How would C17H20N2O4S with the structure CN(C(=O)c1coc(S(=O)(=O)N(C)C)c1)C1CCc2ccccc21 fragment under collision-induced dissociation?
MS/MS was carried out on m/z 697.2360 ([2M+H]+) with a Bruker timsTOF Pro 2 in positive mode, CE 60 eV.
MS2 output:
strong (>30%): 117.0704 [C9H9+] 233.0601
medium (5-30%): 115.0548 [C9H7+] 169.0979 202.0174 [C7H8NO4S+]
weak (<5%): 91.0546 [C7H7+] 108.0117 [C2H6NO2S+] 108.0450 [C6H6NO+] 188.0015 [C6H6NO4S+]
